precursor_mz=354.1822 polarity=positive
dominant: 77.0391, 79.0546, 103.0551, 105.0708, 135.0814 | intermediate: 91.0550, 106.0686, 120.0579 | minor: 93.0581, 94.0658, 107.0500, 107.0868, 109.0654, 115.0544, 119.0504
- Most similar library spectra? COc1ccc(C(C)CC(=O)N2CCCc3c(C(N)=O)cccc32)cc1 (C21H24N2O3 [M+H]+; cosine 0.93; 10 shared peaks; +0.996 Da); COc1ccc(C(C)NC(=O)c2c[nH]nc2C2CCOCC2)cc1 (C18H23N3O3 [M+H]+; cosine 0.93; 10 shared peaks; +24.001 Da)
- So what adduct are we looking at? [M+H]+
- Candidate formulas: C20H23N3O3 (+2.8 ppm), C18H20FN7 (-4.2 ppm), C17H24F5NO (-8.2 ppm); 45 CHNOPSFCl formulas within 10 ppm
- Write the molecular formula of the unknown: C20H23N3O3
- Identify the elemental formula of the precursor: C20H24N3O3+
- State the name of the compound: 1-[2-(4-methoxyphenyl)ethyl]-3-(2-oxo-1-phenylpyrrolidin-3-yl)urea
- Enter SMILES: COc1ccc(CCNC(=O)NC2CCN(c3ccccc3)C2=O)cc1
- Instrument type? Bruker timsTOF Pro 2
- Collision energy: 60 eV
- Collision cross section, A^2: 175.2
